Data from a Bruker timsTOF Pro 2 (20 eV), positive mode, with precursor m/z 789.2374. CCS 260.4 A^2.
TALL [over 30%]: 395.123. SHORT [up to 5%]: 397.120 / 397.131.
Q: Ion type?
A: [2M+H]+
Q: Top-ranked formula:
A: C19H17F3N2O4
Q: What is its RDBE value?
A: 11
